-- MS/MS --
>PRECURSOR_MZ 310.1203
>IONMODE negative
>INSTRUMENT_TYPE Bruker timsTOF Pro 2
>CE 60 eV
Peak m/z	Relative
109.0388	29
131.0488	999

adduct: [M-H]-
candidate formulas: C10H23ClN5O2P (-0.7 ppm), C17H17N3O3 (+1.9 ppm), C15H19F2N3S (+2.6 ppm); 37 CHNOPSFCl formulas within 10 ppm
formula: C17H17N3O3
smiles: COCc1cccc(CNc2ccc3[nH]nc(C(=O)O)c3c2)c1
